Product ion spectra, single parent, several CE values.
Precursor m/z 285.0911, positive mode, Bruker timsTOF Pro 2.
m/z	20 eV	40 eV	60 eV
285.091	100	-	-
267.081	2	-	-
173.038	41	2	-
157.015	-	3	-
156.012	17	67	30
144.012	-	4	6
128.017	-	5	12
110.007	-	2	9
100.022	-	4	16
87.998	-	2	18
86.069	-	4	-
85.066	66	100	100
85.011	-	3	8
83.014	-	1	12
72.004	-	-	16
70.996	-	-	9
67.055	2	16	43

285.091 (C12H17N2O4S+) rules the low-energy spectrum, and 85.066 (C5H9O+) rules the high-energy one.
1. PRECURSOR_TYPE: [M+H]+
2. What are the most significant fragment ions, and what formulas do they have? 173.038 C6H9N2O2S+, 156.012 C6H6NO2S+, 128.017 C5H6NOS+, 100.022 C4H6NS+, 85.066 C5H9O+, 83.014 C4H3O2+, 67.055 C5H7+
3. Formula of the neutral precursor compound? C12H16N2O4S
4. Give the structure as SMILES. Cc1nc(CNC(=O)C2CCCCO2)sc1C(=O)O
